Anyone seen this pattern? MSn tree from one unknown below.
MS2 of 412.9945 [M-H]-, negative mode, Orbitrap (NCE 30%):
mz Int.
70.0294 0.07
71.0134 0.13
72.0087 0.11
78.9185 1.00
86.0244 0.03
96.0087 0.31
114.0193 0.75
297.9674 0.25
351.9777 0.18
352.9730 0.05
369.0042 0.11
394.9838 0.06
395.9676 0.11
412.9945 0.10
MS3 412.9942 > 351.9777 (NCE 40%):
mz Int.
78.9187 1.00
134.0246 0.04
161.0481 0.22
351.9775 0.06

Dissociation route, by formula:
C16H12BrF2N2O4- -(CH3NO2)-> C15H9BrF2NO2-
1. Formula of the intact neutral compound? C16H13BrF2N2O4
2. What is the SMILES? NC(CC(=O)Nc1ccc(Oc2cc(F)c(F)cc2Br)cc1)C(=O)O
